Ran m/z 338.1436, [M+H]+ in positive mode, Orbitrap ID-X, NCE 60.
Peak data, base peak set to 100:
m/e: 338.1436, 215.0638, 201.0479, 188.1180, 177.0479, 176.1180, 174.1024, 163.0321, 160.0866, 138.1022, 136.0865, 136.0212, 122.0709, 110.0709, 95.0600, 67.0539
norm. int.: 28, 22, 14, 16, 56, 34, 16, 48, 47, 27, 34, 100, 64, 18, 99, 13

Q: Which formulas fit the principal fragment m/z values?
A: 177.0479 C9H9N2S+; 163.0321 C8H7N2S+; 136.0212 C7H6NS+; 122.0709 C6H8N3+; 95.0600 C5H7N2+
Q: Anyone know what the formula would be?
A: C18H19N5S
Q: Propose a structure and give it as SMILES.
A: Cc1ccc(N2CC3CN(c4nc5ccccc5s4)CC3C2)nn1
